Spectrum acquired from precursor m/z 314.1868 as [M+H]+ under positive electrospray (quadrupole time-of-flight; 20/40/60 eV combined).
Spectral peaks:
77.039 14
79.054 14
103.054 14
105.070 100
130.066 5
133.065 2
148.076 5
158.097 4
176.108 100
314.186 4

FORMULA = C18H23N3O2
SMILES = c1(NC(=O)N(CC)CCc2ccccc2)c(C)noc1C1CC1
